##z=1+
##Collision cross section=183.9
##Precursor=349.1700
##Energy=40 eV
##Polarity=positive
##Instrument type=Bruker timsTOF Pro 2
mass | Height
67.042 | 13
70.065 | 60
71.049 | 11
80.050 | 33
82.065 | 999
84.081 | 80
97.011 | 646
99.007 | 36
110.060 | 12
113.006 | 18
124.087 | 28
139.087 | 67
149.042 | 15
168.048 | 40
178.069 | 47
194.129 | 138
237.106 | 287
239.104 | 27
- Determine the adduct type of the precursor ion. [M+H]+
- Elemental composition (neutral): C17H24N4O2S
- Structure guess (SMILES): CC(C)c1nc(C2CCCN2CC(=O)N(C)Cc2ccsc2)no1
- Molecule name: N-methyl-2-{2-[5-(propan-2-yl)-1,2,4-oxadiazol-3-yl]pyrrolidin-1-yl}-N-[(thiophen-3-yl)methyl]acetamide
